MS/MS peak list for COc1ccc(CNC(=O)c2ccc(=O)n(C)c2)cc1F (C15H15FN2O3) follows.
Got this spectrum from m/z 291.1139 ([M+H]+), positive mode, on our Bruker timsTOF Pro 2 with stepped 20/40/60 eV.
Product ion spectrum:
M/Z | Intensity | assignment
77.039 | 8 | C6H5+
109.052 | 14 | C6H7NO+
110.060 | 8 | C6H8NO+
136.040 | 12 | 
138.056 | 11 | 
139.056 | 41 | C8H8FO+
165.067 | 5 | 
291.115 | 100 | C15H16FN2O3+
